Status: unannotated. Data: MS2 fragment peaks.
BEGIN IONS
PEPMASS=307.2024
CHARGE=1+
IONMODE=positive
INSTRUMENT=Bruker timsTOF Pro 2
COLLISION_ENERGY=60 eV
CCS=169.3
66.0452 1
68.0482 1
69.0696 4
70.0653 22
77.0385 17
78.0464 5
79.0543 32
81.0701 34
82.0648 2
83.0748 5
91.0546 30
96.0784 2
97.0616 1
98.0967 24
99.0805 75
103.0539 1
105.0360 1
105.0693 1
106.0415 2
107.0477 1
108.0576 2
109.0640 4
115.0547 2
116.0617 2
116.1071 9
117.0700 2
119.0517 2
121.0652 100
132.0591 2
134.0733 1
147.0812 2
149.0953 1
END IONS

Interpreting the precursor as [M+H]+ gives M = 307.2024 - 1.0073, i.e. 306.1951 Da.
Of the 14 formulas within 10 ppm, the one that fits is C17H26N2O3 (+2.6 ppm, RDBE 6).
Fragment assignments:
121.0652 C8H9O+, loss of C9H18N2O2; methoxybenzyl
116.1071 C6H14NO+, loss of C11H13NO2
99.0805 C6H11O+, loss of C11H16N2O2
98.0967 C6H12N+, loss of C11H15NO3
91.0546 C7H7+, loss of C10H20N2O3; benzyl/tropylium
81.0701 C6H9+, loss of C11H18N2O3
79.0543 C6H7+, loss of C11H20N2O3
77.0385 C6H5+, loss of C11H22N2O3; phenyl
70.0653 C4H8N+, loss of C13H19NO3
With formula C17H26N2O3, the structure that explains the spectrum is COc1ccc(CCCNC(=O)NC(C)C2CCCO2)cc1.
